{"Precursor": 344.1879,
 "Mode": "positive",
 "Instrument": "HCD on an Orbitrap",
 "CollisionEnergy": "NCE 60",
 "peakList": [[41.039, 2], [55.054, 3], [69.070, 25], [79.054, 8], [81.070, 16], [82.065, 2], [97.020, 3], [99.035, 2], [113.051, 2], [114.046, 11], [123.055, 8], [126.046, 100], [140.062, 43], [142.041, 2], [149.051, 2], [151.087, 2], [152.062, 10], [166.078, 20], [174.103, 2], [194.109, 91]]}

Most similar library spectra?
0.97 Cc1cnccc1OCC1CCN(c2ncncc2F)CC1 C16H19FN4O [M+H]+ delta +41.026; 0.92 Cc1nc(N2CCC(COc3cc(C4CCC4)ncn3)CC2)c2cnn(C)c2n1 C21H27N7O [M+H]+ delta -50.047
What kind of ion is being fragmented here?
[M+H]+
Formula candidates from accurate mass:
C18H22FN5O (-0.6 ppm), C18H30FNS2 (+0.7 ppm), C21H21N5 (+2.7 ppm); 18 CHNOPSFCl formulas within 5 ppm
What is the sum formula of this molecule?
C18H22FN5O
What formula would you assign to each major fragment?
194.109 C10H13FN3+; 166.078 C8H9FN3+; 152.062 C7H7FN3+; 140.062 C6H7FN3+; 126.046 C5H5FN3+; 114.046 C4H5FN3+; 81.070 C6H9+; 69.070 C5H9+
Give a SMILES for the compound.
Fc1cncnc1N1CCC(COc2cc(C3CCC3)ncn2)CC1
